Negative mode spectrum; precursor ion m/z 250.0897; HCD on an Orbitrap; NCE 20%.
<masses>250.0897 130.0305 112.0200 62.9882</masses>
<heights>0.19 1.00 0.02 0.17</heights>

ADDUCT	[M-H]-
CANDIDATE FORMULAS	C10H15F2NO4 (+0.2 ppm), C8H18ClN5S (-0.7 ppm), C13H17NO2S (-4.1 ppm); 5 CHNOPSFCl formulas within 5 ppm
FORMULA	C10H15F2NO4
PRECURSOR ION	C10H14F2NO4-
SMILES	CC(C)(C)OC(=O)N1CC(C(=O)O)(C(F)F)C1
